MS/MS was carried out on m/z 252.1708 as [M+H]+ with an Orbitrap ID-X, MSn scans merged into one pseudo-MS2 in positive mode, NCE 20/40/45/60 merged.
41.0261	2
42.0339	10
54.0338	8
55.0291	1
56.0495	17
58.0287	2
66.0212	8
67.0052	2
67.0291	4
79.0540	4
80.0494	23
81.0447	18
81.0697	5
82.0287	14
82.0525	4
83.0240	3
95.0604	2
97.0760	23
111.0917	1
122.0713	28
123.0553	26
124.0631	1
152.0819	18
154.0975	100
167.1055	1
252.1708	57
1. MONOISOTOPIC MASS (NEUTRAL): 251.1634
2. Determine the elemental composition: C13H21N3O2
3. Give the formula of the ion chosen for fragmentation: C13H22N3O2+
4. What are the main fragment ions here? 154.0975 C7H12N3O+, 123.0553 C6H7N2O+, 122.0713 C6H8N3+
5. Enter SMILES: COc1nc(C)cc(N(C)CC2(O)CCCC2)n1
